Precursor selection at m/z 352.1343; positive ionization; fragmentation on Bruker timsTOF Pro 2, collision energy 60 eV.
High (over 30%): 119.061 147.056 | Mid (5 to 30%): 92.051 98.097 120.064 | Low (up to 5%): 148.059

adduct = [M+H]+
formula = C16H21N3O4S
smiles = C1CN(C(=O)Cn2c(=O)[nH]c3ccccc32)CCC1CS(C)(=O)=O
